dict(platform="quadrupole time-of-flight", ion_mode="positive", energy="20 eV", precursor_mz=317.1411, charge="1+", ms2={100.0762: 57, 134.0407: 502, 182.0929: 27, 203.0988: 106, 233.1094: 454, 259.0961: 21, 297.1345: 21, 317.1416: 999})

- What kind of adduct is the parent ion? [M+H]+
- Chemical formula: C16H17FN4O2
- Candidate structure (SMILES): C(c1ccc(F)c(C#N)c1)N1CC(C)OC(c2nc(C)no2)C1
